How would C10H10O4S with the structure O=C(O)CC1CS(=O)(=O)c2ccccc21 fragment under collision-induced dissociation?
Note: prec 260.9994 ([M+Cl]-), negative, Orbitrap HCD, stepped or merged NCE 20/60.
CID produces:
+, <5%: [41.003 [C2HO-]]
++, 5-30%: [63.962 [O2S-], 117.071 [C9H9-]]
+++, >30%: [225.022 [C10H9O4S-], 161.060 [C10H9O2-], 119.050 [C8H7O-]]
